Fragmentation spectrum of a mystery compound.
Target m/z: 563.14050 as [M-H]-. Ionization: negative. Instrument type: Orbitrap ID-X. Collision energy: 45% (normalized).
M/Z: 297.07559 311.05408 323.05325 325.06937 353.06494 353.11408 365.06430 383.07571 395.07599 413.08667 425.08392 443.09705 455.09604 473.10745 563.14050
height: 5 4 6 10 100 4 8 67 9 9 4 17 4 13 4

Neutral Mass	564.1479
Precursor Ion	C26H27O14-
Formula	C26H28O14
Np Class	Shikimates and Phenylpropanoids; Flavonoids; Flavones
Groups	phenol; alcohol; benzene ring
Smiles	O=c1cc(-c2ccc(O)cc2)oc2c(C3OCC(O)C(O)C3O)c(O)c(C3OC(CO)C(O)C(O)C3O)c(O)c12
Name	Schaftoside
